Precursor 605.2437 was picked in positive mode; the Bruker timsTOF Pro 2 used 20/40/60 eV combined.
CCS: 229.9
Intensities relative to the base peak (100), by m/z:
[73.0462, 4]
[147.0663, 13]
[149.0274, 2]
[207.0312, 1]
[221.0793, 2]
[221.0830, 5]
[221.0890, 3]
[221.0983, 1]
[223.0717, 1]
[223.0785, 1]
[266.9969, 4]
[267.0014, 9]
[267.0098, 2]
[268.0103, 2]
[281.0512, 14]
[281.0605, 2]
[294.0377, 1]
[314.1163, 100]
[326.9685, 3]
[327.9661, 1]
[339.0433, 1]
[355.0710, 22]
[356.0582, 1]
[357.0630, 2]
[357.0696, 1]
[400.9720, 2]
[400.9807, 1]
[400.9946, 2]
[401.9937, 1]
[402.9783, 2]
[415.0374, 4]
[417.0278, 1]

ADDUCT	[2M+Na]+
PRECURSOR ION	C32H36F2N2NaO6+
FRAGMENTS	314.1163 C16H18FNNaO3+; 73.0462 C4H6F+
FORMULA	C16H18FNO3
RDBE	8
GROUPS	amide; alcohol; benzene ring; pyrrolidine; furan
SMILES	C(=O)(c1coc2ccc(CC)cc12)N1CC(F)CC1CO
